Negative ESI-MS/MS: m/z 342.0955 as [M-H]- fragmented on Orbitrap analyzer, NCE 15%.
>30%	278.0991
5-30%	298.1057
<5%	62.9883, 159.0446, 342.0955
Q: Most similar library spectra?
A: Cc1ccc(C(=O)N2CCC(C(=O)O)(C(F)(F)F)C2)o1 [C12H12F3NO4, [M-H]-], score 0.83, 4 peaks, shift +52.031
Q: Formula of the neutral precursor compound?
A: C16H16F3NO4
Q: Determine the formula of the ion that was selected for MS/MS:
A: C16H15F3NO4-
Q: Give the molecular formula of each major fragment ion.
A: 298.1057 C15H15F3NO2-; 278.0991 C15H14F2NO2-
Q: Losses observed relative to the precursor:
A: CO2 (carbon dioxide) to 298.1057
Q: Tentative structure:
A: O=C(C1COc2ccccc2C1)N1CCC(C(=O)O)(C(F)(F)F)C1
